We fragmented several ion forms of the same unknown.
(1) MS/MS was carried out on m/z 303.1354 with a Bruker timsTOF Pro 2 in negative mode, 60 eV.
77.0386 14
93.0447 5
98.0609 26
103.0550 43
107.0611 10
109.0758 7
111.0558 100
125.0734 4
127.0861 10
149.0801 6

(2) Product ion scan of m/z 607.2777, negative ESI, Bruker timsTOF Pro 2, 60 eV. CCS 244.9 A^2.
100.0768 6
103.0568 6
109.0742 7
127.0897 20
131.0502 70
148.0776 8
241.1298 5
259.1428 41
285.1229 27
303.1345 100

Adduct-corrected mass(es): 304.1427 from 303.1354 as [M-H]-; 304.1425 from 607.2777 as [2M-H]-.
formula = C16H20N2O4
fragments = from the [M-H]- precursor, 111.0558 C5H7N2O-; 107.0611 C6H7N2-; 103.0550 C8H7-; 98.0609 C5H8NO-; 77.0386 C6H5-
smiles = CC1(C)C(=O)NCCN1C(=O)CCc1ccccc1C(=O)O
